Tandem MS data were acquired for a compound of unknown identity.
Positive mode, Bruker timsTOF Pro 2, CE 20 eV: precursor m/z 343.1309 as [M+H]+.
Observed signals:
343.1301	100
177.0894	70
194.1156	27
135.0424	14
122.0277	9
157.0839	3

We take [M+H]+, so the intact neutral weighs 343.1309 - 1.0073 = 342.1236 Da.
Mass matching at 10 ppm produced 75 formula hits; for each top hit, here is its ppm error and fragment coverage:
C11H16ClFN10 +1.2 ppm, 100%
C16H15FN6O2 -1.3 ppm, 100%
C11H15F5N6O +2.6 ppm, 100%
C13H21F3N2O3S +3.3 ppm, 100%
C13H21F3N2O3S and C11H16ClFN10 tie on the fragments. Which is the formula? C13H21F3N2O3S (+3.3 ppm, RDBE 3).
The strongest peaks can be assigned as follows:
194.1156 C9H15F3N+, loss of C4H7NO3S
177.0894 C9H12F3+, loss of C4H10N2O3S
135.0424 C6H6F3+, loss of C7H16N2O3S
122.0277 C3H8NO2S+, loss of C10H14F3NO
The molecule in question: 2-methanesulfonamido-N-[4-(trifluoromethyl)bicyclo[2.2.2]octan-1-yl]propanamide (C13H21F3N2O3S), SMILES C(F)(F)(F)C12CCC(NC(=O)C(C)NS(C)(=O)=O)(CC1)CC2.
